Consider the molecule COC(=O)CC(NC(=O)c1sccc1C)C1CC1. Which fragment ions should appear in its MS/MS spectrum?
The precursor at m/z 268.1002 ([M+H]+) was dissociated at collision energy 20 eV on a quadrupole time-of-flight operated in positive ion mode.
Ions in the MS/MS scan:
85.065:44[C5H9O+] 95.050:10[C6H7O+] 125.006:100[C6H5OS+] 127.076:43[C7H11O2+] 142.033:55[C6H8NOS+] 194.064:18[C10H12NOS+] 236.075:6[C12H14NO2S+] 268.101:35[C13H18NO3S+]
Collision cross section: 157.1
